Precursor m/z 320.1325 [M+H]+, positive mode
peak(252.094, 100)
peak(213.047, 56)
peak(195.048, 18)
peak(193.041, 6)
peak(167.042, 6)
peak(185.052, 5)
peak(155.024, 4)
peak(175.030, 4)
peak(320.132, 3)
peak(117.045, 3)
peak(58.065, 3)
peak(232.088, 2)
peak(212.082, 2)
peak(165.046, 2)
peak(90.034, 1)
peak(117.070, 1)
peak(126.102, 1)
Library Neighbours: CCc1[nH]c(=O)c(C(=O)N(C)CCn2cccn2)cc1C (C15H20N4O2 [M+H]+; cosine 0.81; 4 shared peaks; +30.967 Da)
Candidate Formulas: C9H23ClFN5O2S (+2.3 ppm), C15H15F2N5O (+2.4 ppm), C17H21NO3S (+3.2 ppm), C14H20ClF2N3O (-3.4 ppm), C13H21NO8 (-4.7 ppm); 19 CHNOPSFCl formulas within 5 ppm
Formula: C15H15F2N5O
Smiles: CN(CCn1cccn1)C(=O)c1cccc2[nH]c(C(F)F)nc12
Instrument: Orbitrap ID-X, MSn scans merged into one pseudo-MS2
Collision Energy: merged NCE 20/30/40/60
